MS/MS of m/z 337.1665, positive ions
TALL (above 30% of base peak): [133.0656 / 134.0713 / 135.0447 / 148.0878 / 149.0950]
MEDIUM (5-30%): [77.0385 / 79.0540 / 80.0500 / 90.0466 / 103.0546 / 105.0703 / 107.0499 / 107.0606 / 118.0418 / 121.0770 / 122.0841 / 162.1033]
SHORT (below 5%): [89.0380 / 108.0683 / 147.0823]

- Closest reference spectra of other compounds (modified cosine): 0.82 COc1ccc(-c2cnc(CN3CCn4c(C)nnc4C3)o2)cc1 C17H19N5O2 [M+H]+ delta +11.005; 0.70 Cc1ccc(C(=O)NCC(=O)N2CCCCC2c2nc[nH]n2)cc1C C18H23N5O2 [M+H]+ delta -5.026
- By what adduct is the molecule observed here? [M+H]+
- Write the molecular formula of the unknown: C19H20N4O2
- What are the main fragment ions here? 148.0878 C8H10N3+, 134.0713 C7H8N3+, 122.0841 C7H10N2+, 118.0418 C6H4N3+, 77.0385 C6H5+
- What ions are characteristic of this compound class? 77.0385 = phenyl
- Any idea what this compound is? 5-(4-methoxyphenyl)-2-({2-methyl-5H,6H,7H,8H-pyrido[3,4-d]pyrimidin-7-yl}methyl)-1,3-oxazole
- Give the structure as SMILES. COc1ccc(-c2cnc(CN3CCc4cnc(C)nc4C3)o2)cc1
- Instrument: Bruker timsTOF Pro 2
- Energy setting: 60 eV
- Collision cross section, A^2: 186.9
